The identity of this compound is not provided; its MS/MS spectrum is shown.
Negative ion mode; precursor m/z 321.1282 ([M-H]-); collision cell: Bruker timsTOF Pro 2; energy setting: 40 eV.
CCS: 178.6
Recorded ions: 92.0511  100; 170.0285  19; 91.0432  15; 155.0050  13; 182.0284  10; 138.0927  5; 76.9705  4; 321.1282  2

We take [M-H]-, so the intact neutral weighs 321.1282 + 1.0073 = 322.1355 Da.
At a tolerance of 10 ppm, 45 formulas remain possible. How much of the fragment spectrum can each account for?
C14H16F2N6O +0.3 ppm, 90%
C16H22N2O3S +1.1 ppm, 100%
C13H23FN2O4S -2.4 ppm, 100%
C10H23N6O2PS +4.3 ppm, 100%
C9H19FN8O2S +5.9 ppm, 100%
Coverage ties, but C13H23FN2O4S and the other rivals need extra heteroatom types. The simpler C16H22N2O3S is right (+1.1 ppm; RDBE 7).
Observed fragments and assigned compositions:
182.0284 C8H8NO2S-, loss of C8H13NO
170.0285 C7H8NO2S-, loss of C9H13NO
155.0050 C6H5NO2S-, loss of C10H16NO
138.0927 C8H12NO-, loss of C8H9NO2S
92.0511 C6H6N-, loss of C10H15NO3S
91.0432 C6H5N-, loss of C10H16NO3S
76.9705 CHO2S-, loss of C15H20N2O
In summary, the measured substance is O=C(NCCS(=O)(=O)Nc1ccccc1)C1C2CCCCC21, of composition C16H22N2O3S.
